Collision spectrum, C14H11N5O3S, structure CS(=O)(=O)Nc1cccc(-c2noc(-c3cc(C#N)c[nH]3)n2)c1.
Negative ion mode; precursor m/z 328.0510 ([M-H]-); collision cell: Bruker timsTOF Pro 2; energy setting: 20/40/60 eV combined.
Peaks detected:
77.0136/5|104.0373/4|115.0296/7 C7H3N2-|116.0250/25 C6H2N3-|131.0487/9|
132.0201/28 C6H2N3O-|205.0516/11 C12H5N4-|210.0342/20 C8H8N3O2S-|222.0543/3|249.0659/91 C13H7N5O-|
328.0510/100 C14H10N5O3S-
